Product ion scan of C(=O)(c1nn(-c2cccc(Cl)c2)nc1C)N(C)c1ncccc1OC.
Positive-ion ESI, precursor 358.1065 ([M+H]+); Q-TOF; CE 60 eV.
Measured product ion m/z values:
99.000=0.37
111.000=0.96 [C6H4Cl+]
115.030=0.32 [C7H3N2+]
123.000=0.49
123.996=0.40
125.003=0.30
151.006=1.00
220.028=0.55 [C10H7ClN3O+]
Ion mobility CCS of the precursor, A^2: 186.3
